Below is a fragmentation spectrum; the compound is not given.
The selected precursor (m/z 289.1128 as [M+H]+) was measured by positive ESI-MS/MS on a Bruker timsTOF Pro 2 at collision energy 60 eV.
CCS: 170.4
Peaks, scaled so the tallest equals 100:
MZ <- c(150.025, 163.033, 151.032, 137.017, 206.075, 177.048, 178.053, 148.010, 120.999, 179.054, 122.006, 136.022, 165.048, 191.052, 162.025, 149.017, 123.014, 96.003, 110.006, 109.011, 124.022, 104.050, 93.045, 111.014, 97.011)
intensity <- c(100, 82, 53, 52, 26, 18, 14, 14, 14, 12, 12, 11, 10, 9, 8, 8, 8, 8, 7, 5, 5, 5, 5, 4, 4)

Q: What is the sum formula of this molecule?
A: C14H16N4OS
Q: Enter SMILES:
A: CCc1cc2c(NCc3nocc3C)nc(C)nc2s1
